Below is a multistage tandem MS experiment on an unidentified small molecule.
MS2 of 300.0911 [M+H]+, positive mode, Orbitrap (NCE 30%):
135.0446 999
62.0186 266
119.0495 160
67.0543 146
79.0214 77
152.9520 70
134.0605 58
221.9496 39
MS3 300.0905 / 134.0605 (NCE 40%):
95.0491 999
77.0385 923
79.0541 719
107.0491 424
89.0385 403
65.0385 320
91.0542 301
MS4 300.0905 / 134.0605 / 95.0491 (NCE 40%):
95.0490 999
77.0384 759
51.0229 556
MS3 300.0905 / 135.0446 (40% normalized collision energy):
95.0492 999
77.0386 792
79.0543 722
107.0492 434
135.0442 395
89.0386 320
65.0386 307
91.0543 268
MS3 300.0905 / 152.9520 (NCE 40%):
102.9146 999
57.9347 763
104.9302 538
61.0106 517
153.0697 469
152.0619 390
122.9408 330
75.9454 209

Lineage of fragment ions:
C13H18NO5S+, minus C5H10O4S gives C8H8NO+, minus C2HN gives C6H7O+
C13H18NO5S+, minus C5H11NO3S gives C8H7O2+
{"formula": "C13H17NO5S", "smiles": "O=C(O)c1cccc(CNS(=O)(=O)CC2CCCO2)c1"}
